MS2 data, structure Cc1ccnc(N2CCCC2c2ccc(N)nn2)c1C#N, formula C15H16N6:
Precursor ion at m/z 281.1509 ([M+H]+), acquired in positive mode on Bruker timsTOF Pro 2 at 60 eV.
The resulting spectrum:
Major [above 30% of base peak]: 133.0639 [C7H7N3+]
Moderate [5-30%]: 77.0385 [C6H5+] 78.0339 80.0491 90.0342 [C6H4N+] 94.0654 [C6H8N+] 104.0498 [C7H6N+] 105.0454 [C6H5N2+] 106.0528 [C6H6N2+] 117.0448 [C7H5N2+] 119.0604 [C7H7N2+] 131.0608 [C8H7N2+] 132.0584 146.0716 [C8H8N3+] 148.0873 [C8H10N3+]
CCS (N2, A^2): 165.3
